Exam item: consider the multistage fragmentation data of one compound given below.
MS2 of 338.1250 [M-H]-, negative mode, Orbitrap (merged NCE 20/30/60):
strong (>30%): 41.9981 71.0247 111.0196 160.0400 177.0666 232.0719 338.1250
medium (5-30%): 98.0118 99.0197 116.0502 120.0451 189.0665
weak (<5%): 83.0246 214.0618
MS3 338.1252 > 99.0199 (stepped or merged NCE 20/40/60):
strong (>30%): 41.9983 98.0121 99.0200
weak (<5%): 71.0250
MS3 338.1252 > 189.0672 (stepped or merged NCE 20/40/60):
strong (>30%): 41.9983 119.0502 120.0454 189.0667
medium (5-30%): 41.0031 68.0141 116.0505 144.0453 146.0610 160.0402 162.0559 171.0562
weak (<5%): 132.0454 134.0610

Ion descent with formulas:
C17H16N5O3- -(C14H13N3O)-> C3H3N2O2-
C17H16N5O3- -(C7H7N3O)-> C10H9N2O2-
1. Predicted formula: C17H17N5O3
2. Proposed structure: Cn1cccc1-c1noc(CNC(=O)CNC(=O)c2ccccc2)n1
